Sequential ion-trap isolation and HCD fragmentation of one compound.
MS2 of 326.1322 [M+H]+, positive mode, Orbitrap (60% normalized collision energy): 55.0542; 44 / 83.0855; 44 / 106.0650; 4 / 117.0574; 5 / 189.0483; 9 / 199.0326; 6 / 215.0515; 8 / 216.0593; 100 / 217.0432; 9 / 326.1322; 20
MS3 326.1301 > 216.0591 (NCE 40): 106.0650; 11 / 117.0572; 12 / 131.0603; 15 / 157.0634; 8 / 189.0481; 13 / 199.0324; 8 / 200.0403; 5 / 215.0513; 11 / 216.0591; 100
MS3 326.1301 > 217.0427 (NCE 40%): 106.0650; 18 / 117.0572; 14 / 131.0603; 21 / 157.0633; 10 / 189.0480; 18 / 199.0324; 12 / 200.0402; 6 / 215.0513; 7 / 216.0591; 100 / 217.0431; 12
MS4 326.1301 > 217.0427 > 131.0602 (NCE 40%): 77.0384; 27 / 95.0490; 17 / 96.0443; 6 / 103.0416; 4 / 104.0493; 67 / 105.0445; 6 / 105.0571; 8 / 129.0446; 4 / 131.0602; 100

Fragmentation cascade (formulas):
C18H20N3OS+ -(C7H10O)-> C11H10N3S+
{"formula": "C18H19N3OS", "smiles": "O=C(Nc1ccc(-c2cn3ccsc3n2)cc1)C1CCCCC1"}
